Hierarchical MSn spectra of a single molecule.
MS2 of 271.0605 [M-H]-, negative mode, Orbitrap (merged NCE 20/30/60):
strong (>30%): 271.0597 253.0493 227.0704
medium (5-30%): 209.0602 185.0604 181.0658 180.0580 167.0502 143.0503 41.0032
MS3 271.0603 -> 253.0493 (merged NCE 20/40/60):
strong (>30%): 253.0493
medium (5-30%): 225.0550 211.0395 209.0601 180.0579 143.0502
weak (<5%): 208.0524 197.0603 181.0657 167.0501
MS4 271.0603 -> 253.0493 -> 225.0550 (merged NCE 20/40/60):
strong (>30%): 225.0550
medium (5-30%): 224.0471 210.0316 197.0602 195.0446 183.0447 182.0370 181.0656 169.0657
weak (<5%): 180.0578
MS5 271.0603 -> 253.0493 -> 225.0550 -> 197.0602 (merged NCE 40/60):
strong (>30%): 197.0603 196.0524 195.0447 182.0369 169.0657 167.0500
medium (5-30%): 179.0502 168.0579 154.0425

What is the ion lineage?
C15H11O5- -(H2O)-> C15H9O4- -(CO)-> C14H9O3- -(CO)-> C13H9O2-
{"formula": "C15H12O5", "class": "Benzoic acids and derivatives", "np_class": "Shikimates and Phenylpropanoids / Coumarins / Isocoumarins", "smiles": "O=C1OC(c2ccc(O)cc2)Cc2cc(O)cc(O)c21", "name": "(3R)-6,8-dihydroxy-3-(4-hydroxyphenyl)-3,4-dihydroisochromen-1-one"}
